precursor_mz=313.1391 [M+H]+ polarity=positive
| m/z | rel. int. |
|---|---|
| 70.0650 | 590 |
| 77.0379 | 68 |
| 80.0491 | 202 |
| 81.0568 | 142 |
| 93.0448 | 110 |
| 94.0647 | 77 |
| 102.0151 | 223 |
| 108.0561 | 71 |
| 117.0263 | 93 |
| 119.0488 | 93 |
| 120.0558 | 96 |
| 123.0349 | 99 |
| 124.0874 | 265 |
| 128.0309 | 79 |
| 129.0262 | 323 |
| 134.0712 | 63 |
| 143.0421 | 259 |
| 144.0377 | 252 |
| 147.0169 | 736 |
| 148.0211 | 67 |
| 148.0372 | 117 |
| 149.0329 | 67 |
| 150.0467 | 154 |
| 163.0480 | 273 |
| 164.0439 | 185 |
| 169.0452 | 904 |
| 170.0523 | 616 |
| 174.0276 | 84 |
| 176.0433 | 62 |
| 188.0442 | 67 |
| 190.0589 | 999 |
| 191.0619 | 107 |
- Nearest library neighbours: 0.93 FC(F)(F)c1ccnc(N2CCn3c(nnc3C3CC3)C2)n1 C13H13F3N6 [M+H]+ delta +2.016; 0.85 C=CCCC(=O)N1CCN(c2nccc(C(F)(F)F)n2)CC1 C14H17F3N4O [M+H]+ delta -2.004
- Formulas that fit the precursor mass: C13H15F3N6 (+2.5 ppm), C10H17ClN10 (-2.5 ppm), C11H21FN2O7 (-4.7 ppm), C12H25FN2O2S2 (-7.4 ppm); 41 CHNOPSFCl formulas within 10 ppm
- Which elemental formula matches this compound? C13H15F3N6
- Label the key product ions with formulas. 190.0589 C7H7F3N3+, 170.0523 C7H6F2N3+, 147.0169 C5H2F3N2+
- Identify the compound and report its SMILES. CC(C)c1nnc2n1CCN(c1nccc(C(F)(F)F)n1)C2
- Instrument: Bruker timsTOF Pro 2
- CE: 60 eV
- CCS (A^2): 170.0
